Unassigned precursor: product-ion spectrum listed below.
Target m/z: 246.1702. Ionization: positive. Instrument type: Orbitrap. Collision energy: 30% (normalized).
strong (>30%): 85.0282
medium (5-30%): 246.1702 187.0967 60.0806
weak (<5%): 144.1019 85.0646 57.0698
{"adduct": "[M]+", "formula": "C12H24NO4+", "np_class": "Fatty acids > Fatty esters > Fatty acyl carnitines", "groups": "carboxylic acid; ester; quaternary ammonium", "smiles": "OC(=O)CC(C[N+](C)(C)C)OC(=O)CC(C)C", "name": "isovaleryl-l-carnitine", "reported_from": "Panax ginseng"}
